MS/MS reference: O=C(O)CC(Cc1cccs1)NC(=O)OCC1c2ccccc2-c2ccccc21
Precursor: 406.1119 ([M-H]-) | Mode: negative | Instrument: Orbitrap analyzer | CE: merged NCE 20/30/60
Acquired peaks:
41.998 9 CNO-
86.024 2 C3H4NO2-
97.011 5 C5H5S-
123.027 69 C7H7S-
167.017 2 C8H7O2S-
184.043 100 C8H10NO2S-
210.022 5 C9H8NO3S-
